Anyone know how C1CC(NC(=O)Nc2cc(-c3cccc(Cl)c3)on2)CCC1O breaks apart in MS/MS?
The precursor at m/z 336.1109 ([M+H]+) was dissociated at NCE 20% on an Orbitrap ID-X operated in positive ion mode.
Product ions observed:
336.1108/7 = C16H19ClN3O3+
238.0378/100 = C10H9ClN3O2+
221.0114/9 = C10H6ClN2O2+
195.0319/27 = C9H8ClN2O+
167.0371/2 = C8H8ClN2+
138.9947/2
81.0698/7 = C6H9+
